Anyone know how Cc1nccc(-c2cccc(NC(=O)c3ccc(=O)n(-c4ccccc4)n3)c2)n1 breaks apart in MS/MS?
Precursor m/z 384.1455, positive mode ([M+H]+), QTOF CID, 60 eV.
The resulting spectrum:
77.0388 100
89.0389 9
101.0397 3
105.0458 4
115.0550 83
116.0515 39
143.0614 4
144.0451 80
158.0847 22
168.0693 3
169.0755 4
171.0553 6
185.0948 6
212.0824 92
